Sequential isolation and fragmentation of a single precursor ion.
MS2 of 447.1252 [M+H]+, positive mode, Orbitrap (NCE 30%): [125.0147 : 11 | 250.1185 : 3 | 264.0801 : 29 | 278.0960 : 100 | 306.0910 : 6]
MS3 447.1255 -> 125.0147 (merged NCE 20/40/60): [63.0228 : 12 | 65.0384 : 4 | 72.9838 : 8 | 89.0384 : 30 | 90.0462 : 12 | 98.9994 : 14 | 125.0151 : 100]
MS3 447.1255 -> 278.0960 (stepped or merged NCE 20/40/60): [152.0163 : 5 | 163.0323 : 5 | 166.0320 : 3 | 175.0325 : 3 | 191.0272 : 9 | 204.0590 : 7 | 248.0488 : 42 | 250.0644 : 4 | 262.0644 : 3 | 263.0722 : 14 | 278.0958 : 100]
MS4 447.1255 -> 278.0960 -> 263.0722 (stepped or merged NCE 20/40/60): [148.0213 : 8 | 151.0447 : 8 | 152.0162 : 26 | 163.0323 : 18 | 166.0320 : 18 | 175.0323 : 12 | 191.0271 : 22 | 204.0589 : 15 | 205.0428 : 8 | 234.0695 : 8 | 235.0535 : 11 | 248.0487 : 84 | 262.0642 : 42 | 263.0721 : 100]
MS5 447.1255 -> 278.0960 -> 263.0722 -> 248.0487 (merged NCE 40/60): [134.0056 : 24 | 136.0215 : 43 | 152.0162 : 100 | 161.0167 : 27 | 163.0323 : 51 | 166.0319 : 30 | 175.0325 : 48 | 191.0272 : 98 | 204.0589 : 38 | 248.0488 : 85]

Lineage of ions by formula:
C21H24ClN4O3S+ -(C14H18N4O3S)-> C7H6Cl+
C21H24ClN4O3S+ -(C8H8ClNO)-> C13H16N3O2S+ -(CH3)-> C12H13N3O2S+ -(CH3)-> C11H10N3O2S+
Question: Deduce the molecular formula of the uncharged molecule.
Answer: C21H23ClN4O3S
Question: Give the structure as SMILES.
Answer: CCCc1cnc2c(c1SCC(=O)NCc1ccccc1Cl)c(=O)n(C)c(=O)n2C
